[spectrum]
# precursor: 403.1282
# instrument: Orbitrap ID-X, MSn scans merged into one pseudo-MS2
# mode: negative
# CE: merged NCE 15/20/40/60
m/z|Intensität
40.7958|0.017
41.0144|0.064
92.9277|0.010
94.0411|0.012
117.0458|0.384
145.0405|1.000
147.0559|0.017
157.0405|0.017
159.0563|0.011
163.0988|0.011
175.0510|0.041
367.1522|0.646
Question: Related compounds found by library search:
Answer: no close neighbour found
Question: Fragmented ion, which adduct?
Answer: [M+Cl]-
Question: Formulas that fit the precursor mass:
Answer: C16H30FO4PS (+0.4 ppm), C14H25FN2O8 (-1.9 ppm), C10H21F5N6O3 (-2.0 ppm), C18H20N6O3 (-2.4 ppm), C19H29O3PS (+3.5 ppm); 41 CHNOPSFCl formulas within 5 ppm
Question: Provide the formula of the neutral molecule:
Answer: C18H20N6O3
Question: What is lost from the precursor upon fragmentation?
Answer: ClH (hydrogen chloride) to 367.1522
Question: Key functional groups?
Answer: amide; alcohol; benzene ring; piperazine; imidazole; pyrimidine
Question: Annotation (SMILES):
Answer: O=C(C(O)C(O)c1nc2ccccc2[nH]1)N1CCN(c2ncccn2)CC1
